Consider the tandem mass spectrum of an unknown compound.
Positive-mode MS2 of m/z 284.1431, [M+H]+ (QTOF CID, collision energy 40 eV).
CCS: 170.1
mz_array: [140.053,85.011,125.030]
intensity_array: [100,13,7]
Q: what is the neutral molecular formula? C13H21N3O2S. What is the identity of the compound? 3-[1-(2-ethyl-1,3-thiazol-4-yl)ethyl]-1-(oxan-4-yl)urea. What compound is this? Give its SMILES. CCc1nc(C(C)NC(=O)NC2CCOCC2)cs1.
